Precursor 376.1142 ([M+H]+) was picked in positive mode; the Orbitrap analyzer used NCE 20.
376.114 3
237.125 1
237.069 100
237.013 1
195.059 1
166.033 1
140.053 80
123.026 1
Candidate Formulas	C13H22ClN7S2 (+0.7 ppm), C18H21N3O2S2 (-1.6 ppm), C18H18F5NS (-2.9 ppm), C11H18F4N5O3P (-3.8 ppm); 57 CHNOPSFCl formulas within 5 ppm
Formula	C18H21N3O2S2
Smiles	O=C(CCNC(=O)N1CCc2sccc2C1)N1CCc2sccc2C1
